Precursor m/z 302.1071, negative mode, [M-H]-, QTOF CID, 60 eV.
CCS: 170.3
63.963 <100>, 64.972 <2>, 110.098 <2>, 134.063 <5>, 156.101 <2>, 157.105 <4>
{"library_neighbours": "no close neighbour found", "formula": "C13H21NO5S", "fragments": "134.063 C5H12NOS-, 63.963 O2S-", "smiles": "O=C(O)CCC1CCCCN1C(=O)C1CCS(=O)(=O)C1"}
